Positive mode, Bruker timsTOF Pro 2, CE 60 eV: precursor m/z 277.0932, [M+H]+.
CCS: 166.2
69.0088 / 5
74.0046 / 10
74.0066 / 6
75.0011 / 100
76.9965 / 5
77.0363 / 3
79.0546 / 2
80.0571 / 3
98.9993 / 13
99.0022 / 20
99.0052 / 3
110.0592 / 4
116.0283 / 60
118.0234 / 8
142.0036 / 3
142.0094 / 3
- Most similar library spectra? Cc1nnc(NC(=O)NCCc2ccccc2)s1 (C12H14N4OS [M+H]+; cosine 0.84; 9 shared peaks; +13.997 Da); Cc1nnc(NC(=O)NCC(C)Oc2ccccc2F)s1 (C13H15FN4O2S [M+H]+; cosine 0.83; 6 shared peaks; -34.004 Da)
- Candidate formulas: C10H20ClF2O2P (+0.6 ppm), C10H14F2N4OS (+1.0 ppm), C13H13FN4S (+5.2 ppm); 31 CHNOPSFCl formulas within 10 ppm
- What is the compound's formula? C10H14F2N4OS
- Substructures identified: urea
- Compound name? 3-[2-(3,3-difluorocyclobutyl)ethyl]-1-(5-methyl-1,3,4-thiadiazol-2-yl)urea
- Any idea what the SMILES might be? Cc1nnc(NC(=O)NCCC2CC(F)(F)C2)s1
